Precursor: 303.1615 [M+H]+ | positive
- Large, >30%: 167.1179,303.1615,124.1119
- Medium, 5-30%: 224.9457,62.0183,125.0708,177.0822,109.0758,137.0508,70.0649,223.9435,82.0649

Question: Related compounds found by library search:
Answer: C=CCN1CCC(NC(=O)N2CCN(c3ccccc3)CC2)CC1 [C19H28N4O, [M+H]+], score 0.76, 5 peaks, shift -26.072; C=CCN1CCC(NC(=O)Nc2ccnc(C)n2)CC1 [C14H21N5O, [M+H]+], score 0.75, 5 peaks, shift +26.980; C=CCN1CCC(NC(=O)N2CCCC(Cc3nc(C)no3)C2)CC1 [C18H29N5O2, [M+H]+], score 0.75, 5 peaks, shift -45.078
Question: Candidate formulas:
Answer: C16H19FN4O (-0.2 ppm), C19H18N4 (+3.6 ppm), C13H20F2N4O2 (-4.0 ppm), C11H19F5N4 (+4.1 ppm), C15H23FO5 (+4.2 ppm); 13 CHNOPSFCl formulas within 5 ppm
Question: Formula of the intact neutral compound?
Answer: C16H19FN4O
Question: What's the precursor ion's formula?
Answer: C16H20FN4O+
Question: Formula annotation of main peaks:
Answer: 167.1179 C9H15N2O+; 125.0708 C6H9N2O+; 124.1119 C8H14N+
Question: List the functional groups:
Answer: amide; tertiary amine; pyridine; pyrrolidine; imidazole; aryl fluoride
Question: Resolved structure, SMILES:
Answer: CC1CN(C2CC2)CC1NC(=O)c1ncc2c(F)cccn12
Question: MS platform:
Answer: Orbitrap ID-X
Question: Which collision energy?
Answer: NCE 20/30/60 merged
